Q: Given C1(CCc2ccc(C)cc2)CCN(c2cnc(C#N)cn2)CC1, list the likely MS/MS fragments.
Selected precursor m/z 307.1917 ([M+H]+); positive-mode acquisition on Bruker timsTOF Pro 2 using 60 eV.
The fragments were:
strong (>30%): 77.0144 [C4HN2+] 77.0393 [C6H5+] 104.0249 [C5H2N3+] 105.0704 [C8H9+] 106.0404 [C5H4N3+] 133.0514 [C6H5N4+]
medium (5-30%): 79.0299 [C4H3N2+] 79.0551 [C6H7+] 91.0547 [C7H7+] 103.0547 [C8H7+] 115.0550 [C9H7+] 129.0705 [C10H9+]
Ion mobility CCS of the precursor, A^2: 183.4
